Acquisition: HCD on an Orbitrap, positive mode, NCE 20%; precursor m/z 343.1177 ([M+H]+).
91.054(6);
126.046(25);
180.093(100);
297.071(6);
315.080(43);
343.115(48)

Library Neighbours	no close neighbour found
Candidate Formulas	C15H14F4N4O (+0.1 ppm), C12H24ClN2O5P (-2.1 ppm), C13H19FN6S2 (+2.2 ppm); 42 CHNOPSFCl formulas within 5 ppm
Formula	C15H14F4N4O
Fragments	180.093 C9H11FN3+; 126.046 C5H5FN3+
Groups	pyridine, pyrrolidine, pyrimidine, trifluoromethyl, aryl fluoride
Smiles	Fc1cnc(N2CCC(COc3cccc(C(F)(F)F)n3)C2)nc1
